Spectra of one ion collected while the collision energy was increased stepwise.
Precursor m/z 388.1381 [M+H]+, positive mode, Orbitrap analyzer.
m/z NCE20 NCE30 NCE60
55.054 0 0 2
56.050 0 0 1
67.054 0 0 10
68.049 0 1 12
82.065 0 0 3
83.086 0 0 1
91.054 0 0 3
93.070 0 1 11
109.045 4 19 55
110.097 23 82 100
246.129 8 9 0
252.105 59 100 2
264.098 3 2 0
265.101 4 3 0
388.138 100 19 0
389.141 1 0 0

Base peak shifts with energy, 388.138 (C21H23FNO3S+) first, then 110.097 (C7H12N+) at the top of the ramp.
formula	C21H22FNO3S
smiles	O=C(Cc1ccc(F)cc1)N1C2CCC1CC(S(=O)(=O)c1ccccc1)C2
